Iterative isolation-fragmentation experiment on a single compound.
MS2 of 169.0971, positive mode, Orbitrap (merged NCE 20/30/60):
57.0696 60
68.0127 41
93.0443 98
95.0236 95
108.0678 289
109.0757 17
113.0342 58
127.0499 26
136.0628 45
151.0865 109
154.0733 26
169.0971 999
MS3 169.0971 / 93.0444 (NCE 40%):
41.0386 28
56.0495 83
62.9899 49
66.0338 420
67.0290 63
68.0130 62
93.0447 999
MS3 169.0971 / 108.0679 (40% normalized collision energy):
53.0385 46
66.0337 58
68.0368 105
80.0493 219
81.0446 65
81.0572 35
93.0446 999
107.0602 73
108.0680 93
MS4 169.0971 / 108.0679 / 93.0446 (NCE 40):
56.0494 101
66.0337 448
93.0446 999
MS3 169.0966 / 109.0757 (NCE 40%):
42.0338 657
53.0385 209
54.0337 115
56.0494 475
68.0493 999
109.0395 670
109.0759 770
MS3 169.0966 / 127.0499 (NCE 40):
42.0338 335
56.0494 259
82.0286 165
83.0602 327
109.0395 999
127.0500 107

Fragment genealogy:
C8H13N2O2+, minus C3H8O2 gives C5H5N2+
C8H13N2O2+, minus C2H5O2 gives C6H8N2+, minus CH3 gives C5H5N2+
C8H13N2O2+, minus C2H4O2 gives C6H9N2+
C8H13N2O2+, minus C3H6 gives C5H7N2O2+
adduct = [M+H]+
formula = C8H12N2O2
smiles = CC(C)(C)c1[nH]cnc1C(=O)O
